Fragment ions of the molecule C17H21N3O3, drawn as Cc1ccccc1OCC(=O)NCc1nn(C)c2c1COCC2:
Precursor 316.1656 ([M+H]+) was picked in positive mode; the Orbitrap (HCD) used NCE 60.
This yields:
68.049  0.17 / 83.036  0.03 / 121.076  1.00 / 151.087  0.90
